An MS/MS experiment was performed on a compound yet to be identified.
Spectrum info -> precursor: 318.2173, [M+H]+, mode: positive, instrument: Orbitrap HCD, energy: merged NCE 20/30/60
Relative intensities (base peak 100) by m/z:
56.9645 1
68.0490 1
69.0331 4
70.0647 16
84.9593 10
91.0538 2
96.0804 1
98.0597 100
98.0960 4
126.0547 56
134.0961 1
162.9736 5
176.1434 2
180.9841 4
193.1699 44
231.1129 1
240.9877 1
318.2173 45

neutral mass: 317.2103
precursor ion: C18H28N3O2+
fragments: 193.1699 C12H21N2+; 126.0547 C6H8NO2+; 98.0960 C6H12N+; 98.0597 C5H8NO+; 70.0647 C4H8N+
diagnostic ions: 70.0647 = pyrrolinium (proline/pyrrolidine immonium)
formula: C18H27N3O2
rdbe: 7
groups: amide; lactam
smiles: O=C1CCCN1CC(=O)N1N=C2CCCCC2C12CCCCC2
